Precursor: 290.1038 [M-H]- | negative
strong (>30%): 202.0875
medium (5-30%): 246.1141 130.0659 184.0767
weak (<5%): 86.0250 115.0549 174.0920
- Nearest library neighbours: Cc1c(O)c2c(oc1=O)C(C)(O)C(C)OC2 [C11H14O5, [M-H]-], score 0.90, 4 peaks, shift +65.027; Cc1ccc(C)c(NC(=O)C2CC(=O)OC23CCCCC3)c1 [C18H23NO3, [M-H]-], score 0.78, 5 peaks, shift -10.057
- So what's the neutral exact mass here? 291.1107
- Best-fit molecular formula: C15H17NO5
- Calculated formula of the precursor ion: C15H16NO5-
- Write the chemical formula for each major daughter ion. 246.1141 C14H16NO3-; 202.0875 C12H12NO2-; 184.0767 C12H10NO-; 130.0659 C9H8N-
- Neutral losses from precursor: CO2 (carbon dioxide) to 246.1141
- SMILES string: O=C(NC1(C(=O)O)CCc2ccccc21)C1COCCO1
- Which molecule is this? 1-(1,4-dioxane-2-amido)-2,3-dihydro-1H-indene-1-carboxylic acid
- MS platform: Bruker timsTOF Pro 2
- Energy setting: 20/40/60 eV combined
- Collision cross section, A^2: 171.9
